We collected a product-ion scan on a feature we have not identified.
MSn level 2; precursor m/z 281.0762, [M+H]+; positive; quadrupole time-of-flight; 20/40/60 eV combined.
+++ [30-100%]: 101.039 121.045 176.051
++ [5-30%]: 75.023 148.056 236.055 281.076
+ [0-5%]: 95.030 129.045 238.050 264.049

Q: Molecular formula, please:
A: C13H13FN2O2S
Q: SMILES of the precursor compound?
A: CC(SCc1coc(-c2ccc(F)cc2)n1)C(N)=O
